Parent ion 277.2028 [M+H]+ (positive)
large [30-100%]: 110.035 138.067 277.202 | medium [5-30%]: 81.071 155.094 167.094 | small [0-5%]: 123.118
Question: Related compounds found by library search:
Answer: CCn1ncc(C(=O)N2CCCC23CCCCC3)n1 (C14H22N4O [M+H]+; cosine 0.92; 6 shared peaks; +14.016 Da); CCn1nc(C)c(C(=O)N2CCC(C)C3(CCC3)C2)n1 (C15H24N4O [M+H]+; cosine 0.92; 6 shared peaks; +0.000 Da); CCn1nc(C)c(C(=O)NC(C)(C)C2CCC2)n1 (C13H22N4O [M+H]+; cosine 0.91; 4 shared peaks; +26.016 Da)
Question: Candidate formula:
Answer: C15H24N4O
Question: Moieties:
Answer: amide, pyrrolidine
Question: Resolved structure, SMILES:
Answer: CCn1nc(C)c(C(=O)N2CCCC2C2CCCC2)n1
Question: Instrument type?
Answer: Bruker timsTOF Pro 2
Question: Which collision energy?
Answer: 20/40/60 eV combined
Question: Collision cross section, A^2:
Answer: 167.3
